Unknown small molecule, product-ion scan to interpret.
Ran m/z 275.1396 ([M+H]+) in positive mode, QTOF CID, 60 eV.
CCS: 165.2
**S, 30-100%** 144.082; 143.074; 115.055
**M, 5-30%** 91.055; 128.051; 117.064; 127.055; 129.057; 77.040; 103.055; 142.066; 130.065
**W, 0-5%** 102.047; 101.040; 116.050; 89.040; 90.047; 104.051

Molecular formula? C15H18N2O3
Please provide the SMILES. COC(=O)C(C)NC(=O)Cn1cc(C)c2ccccc21
